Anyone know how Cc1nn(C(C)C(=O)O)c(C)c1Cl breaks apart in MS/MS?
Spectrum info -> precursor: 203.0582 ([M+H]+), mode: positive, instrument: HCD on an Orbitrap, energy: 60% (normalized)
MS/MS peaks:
DOMINANT: 42.0338, 53.0385, 80.0493 [C5H6N+], 81.0571, 157.0527 [C7H10ClN2+] | INTERMEDIATE: 68.0493, 121.0759 [C7H9N2+], 122.0837 [C7H10N2+]
